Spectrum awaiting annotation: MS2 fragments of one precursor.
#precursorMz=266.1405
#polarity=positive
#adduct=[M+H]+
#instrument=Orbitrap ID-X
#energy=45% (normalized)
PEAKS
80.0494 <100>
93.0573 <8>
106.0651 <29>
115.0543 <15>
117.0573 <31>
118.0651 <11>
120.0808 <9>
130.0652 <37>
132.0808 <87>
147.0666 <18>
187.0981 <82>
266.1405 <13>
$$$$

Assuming [M+H]+, what neutral mass results? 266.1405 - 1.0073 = 265.1332 Da.
Entry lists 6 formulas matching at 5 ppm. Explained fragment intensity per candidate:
C15H15N5 +1.8 ppm, 100%
C12H16FN5O -2.5 ppm, 100%
C7H19N7O2S +4.3 ppm, 25%
Coverage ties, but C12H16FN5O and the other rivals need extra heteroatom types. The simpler C15H15N5 is right (+1.8 ppm; RDBE 11).
Can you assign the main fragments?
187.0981 C10H11N4+, loss of C5H5N
147.0666 C7H7N4+, loss of C8H9N
132.0808 C9H10N+, loss of C6H6N4
130.0652 C9H8N+, loss of C6H8N4
118.0651 C8H8N+, loss of C7H8N4
117.0573 C8H7N+, loss of C7H9N4
115.0543 C9H7+, loss of C6H9N5
106.0651 C7H8N+, loss of C8H8N4
80.0494 C5H6N+, loss of C10H10N4
Candidate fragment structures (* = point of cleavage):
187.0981 *C1CCCN1c1nc(C)cc(C#N)n1
147.0666 *CN(*)c1nc(C)cc(C#N)n1
132.0808 *CCCC(*)c1cccnc1
130.0652 *CCCC(*)c1cccnc1
Answer: C15H15N5, Cc1cc(C#N)nc(N2CCCC2c2cccnc2)n1
